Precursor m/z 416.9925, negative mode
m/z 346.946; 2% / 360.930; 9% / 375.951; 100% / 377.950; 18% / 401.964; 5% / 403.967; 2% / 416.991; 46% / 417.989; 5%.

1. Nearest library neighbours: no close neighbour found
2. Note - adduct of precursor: [M-H]-
3. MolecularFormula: C18H15BrN2O3S
4. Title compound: 6-bromo-2-{2-[3-methoxy-4-(prop-2-en-1-yloxy)phenyl]ethenyl}-3H,4H-thieno[2,3-d]pyrimidin-4-one
5. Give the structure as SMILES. C=CCOc1ccc(C=Cc2nc3sc(Br)cc3c(=O)[nH]2)cc1OC
6. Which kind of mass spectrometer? Bruker timsTOF Pro 2
7. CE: 20 eV
8. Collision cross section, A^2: 189.8
